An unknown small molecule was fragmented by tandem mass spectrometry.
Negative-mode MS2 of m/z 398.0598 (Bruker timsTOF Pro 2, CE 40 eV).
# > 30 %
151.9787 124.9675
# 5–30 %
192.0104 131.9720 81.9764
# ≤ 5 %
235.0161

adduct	[M-H]-
formula	C17H13F4N3O2S
smiles	CCC(NC(=O)c1cc(-c2ccccc2F)no1)c1nc(C(F)(F)F)cs1
name	3-(2-fluorophenyl)-N-{1-[4-(trifluoromethyl)-1,3-thiazol-2-yl]propyl}-1,2-oxazole-5-carboxamide
